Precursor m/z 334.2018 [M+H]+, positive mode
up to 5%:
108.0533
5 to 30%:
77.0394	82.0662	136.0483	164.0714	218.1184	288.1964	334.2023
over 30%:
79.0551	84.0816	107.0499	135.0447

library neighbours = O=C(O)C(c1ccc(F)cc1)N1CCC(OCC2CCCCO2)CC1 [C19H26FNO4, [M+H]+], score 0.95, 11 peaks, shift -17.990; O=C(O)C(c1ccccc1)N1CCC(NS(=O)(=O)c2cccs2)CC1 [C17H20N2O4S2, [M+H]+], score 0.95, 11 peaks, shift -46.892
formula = C19H27NO4
precursor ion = C19H28NO4+
fragments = 288.1964 C18H26NO2+; 218.1184 C13H16NO2+; 135.0447 C8H7O2+; 107.0499 C7H7O+; 84.0816 C5H10N+; 82.0662 C5H8N+; 79.0551 C6H7+; 77.0394 C6H5+
smiles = O=C(O)C(c1ccccc1)N1CCC(OCC2CCCCO2)CC1
name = 2-{4-[(oxan-2-yl)methoxy]piperidin-1-yl}-2-phenylacetic acid
instrument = Bruker timsTOF Pro 2
collision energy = 40 eV
ccs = 182.3
